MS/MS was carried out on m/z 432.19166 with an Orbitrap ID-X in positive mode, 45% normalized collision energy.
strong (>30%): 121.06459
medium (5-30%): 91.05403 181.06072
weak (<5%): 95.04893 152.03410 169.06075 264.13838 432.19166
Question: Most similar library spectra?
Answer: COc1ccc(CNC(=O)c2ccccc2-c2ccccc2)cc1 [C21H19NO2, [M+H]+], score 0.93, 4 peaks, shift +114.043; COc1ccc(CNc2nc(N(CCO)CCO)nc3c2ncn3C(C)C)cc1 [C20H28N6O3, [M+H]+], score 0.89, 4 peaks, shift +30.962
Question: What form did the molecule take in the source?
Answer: [M+H]+
Question: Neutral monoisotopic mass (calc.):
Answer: 431.1845
Question: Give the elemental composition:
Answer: C25H25N3O4
Question: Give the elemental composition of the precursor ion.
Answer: C25H26N3O4+
Question: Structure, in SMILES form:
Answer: COc1cccc(COc2cn(C)c(C(=O)NCCc3c[nH]c4ccccc34)cc2=O)c1
